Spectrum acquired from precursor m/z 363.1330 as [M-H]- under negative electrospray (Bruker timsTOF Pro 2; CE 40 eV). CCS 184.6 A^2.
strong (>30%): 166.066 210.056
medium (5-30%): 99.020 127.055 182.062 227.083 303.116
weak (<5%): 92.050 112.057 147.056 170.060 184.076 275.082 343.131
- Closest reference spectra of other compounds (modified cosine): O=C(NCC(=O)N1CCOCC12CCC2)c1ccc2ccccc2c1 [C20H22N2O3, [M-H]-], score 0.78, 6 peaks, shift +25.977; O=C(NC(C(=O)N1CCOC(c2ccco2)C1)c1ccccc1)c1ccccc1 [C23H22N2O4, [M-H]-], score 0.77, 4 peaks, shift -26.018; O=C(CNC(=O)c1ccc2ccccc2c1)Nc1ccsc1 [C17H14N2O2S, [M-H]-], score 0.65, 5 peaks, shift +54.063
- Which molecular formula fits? C19H19F3N2O2
- Structure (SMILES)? O=C(NCC(=O)N1CCCC(C(F)(F)F)C1)c1ccc2ccccc2c1
